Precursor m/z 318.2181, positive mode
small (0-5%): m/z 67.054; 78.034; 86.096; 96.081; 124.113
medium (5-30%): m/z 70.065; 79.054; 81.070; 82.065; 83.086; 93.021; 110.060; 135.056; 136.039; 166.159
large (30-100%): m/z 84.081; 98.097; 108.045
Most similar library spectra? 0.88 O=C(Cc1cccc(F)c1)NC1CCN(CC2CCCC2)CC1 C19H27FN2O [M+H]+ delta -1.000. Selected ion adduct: [M+H]+. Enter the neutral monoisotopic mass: 317.2103. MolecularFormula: C18H27N3O2. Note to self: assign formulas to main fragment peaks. 108.045 C6H6NO+, 98.097 C6H12N+, 84.081 C5H10N+. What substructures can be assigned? amide; methoxy; tertiary amine; pyridine; piperidine. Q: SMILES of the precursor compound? COc1ccnc(C(=O)NC2CCN(CC3CCCC3)CC2)c1. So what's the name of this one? N-[1-(cyclopentylmethyl)piperidin-4-yl]-4-methoxypyridine-2-carboxamide. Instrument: Bruker timsTOF Pro 2. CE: 60 eV. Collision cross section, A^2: 180.4.
